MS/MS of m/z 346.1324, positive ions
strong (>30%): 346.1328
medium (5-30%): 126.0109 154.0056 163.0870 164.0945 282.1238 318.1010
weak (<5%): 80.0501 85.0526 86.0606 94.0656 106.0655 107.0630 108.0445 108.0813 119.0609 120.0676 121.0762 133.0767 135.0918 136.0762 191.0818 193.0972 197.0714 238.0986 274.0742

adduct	[M+H]+
neutral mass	345.1244
formula	C18H20ClN3O2
precursor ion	C18H21ClN3O2+
fragments	318.1010 C16H17ClN3O2+, 282.1238 C16H16N3O2+, 193.0972 C10H13N2O2+, 191.0818 C10H11N2O2+, 163.0870 C9H11N2O+, 154.0056 C7H5ClNO+, 126.0109 C6H5ClN+
neutral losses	C2H4 (ethylene) to 318.1010
rdbe	10
smiles	CCN(C(=O)c1cncc(N2CCOCC2)c1)c1ccccc1Cl
instrument	Bruker timsTOF Pro 2
collision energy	stepped 20/40/60 eV
ccs	180.2
